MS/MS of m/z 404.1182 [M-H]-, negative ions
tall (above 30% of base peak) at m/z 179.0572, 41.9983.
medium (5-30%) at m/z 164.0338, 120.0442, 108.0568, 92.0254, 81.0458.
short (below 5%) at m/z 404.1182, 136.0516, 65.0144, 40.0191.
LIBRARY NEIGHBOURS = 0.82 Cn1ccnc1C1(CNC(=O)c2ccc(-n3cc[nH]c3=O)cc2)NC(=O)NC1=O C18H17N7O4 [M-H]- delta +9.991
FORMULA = C18H17F2N5O4
PRECURSOR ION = C18H16F2N5O4-
FRAGMENTS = 179.0572 C7H7N4O2-, 164.0338 C6H4N4O2-, 120.0442 C5H4N4-, 108.0568 C5H6N3-, 81.0458 C4H5N2-, 41.9983 CNO-
RDBE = 12
SMILES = N(CC1(c2nccn2C)NC(=O)NC1=O)C(=O)c1ccc(OC2CC2(F)F)cc1
INSTRUMENT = Orbitrap ID-X, MSn scans merged into one pseudo-MS2
COLLISION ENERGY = stepped or merged NCE 20/30/40/60
